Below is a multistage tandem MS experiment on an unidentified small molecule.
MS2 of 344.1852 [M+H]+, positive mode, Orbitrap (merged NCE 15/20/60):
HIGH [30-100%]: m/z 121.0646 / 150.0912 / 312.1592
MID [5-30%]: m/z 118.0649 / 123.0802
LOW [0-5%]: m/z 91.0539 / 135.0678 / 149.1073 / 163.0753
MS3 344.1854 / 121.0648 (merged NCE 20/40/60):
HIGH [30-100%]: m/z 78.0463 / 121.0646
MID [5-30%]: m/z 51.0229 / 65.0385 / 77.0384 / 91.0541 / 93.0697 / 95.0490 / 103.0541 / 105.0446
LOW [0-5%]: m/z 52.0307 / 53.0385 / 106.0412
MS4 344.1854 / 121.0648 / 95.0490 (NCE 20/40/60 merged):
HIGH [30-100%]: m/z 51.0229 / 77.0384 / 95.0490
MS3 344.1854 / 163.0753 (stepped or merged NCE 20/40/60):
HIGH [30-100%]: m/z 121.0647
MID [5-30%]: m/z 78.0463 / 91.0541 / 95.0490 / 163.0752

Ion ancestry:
C20H26NO4+, minus C12H17NO3 gives C8H9O+, minus C2H2 gives C6H7O+
C20H26NO4+, minus C10H15NO2 gives C10H11O2+
Question: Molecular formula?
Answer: C20H25NO4
Question: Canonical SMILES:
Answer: COC(CNC(=O)CCc1ccc(OC)cc1)c1cccc(OC)c1
